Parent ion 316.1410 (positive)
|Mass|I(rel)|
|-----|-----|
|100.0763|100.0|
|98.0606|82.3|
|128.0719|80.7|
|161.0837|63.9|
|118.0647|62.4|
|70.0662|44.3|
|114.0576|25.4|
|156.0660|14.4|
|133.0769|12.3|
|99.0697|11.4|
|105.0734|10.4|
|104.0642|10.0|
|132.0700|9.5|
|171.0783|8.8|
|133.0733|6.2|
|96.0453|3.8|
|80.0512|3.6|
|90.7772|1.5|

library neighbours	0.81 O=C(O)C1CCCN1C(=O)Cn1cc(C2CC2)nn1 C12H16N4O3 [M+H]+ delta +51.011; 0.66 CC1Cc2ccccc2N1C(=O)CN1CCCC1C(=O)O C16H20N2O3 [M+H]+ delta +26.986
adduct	[M+H]+
neutral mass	315.1331
formula	C15H17N5O3
fragments	161.0837 C8H9N4+, 128.0719 C6H10NO2+, 114.0576 C5H8NO2+, 100.0763 C5H10NO+, 99.0697 C5H9NO+, 98.0606 C5H8NO+, 96.0453 C5H6NO+, 70.0662 C4H8N+
diagnostic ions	70.0662 = pyrrolinium (proline/pyrrolidine immonium)
smiles	Cc1ccc(-c2nnn(CC(=O)N3CCCC3C(=O)O)n2)cc1
instrument	Bruker timsTOF Pro 2
collision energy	40 eV
ccs	177.2
